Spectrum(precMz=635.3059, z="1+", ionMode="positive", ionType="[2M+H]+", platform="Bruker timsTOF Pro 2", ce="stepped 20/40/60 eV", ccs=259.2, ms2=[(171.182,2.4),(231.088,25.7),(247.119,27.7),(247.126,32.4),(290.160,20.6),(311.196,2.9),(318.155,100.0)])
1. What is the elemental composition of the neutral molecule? C15H19N5O3
2. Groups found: lactam; methoxy; benzene ring; piperazine; pyrimidine
3. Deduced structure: c1c(OC)c(OC)cc2c(N)nc(N3CCNC(=O)C3C)nc12
4. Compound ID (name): 4-(4-amino-6,7-dimethoxyquinazolin-2-yl)-3-methylpiperazin-2-one
